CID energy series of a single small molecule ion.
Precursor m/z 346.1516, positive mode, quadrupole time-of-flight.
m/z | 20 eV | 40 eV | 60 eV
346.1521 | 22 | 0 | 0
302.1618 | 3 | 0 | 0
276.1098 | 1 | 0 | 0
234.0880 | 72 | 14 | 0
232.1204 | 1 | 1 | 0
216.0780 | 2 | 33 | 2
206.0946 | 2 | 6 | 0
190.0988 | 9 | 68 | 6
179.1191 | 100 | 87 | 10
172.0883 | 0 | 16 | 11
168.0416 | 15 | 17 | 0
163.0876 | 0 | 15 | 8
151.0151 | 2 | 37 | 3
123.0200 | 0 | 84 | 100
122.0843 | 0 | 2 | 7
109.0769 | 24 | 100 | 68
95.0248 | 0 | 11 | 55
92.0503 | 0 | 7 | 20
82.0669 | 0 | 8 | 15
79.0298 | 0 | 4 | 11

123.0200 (C5H3N2O2+) becomes the base peak at high energy, while 179.1191 (C10H15N2O+) holds that role at low energy.
1. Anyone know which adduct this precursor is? [M+H]+
2. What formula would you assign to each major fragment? 234.0880 C11H12N3O3+; 216.0780 C11H10N3O2+; 190.0988 C10H12N3O+; 179.1191 C10H15N2O+; 172.0883 C10H10N3+; 168.0416 C6H6N3O3+; 163.0876 C9H11N2O+; 151.0151 C6H3N2O3+
3. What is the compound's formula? C16H19N5O4
4. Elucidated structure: CC(C)c1nc(C2(NC(=O)c3cnc(C(=O)O)cn3)CCCC2)no1
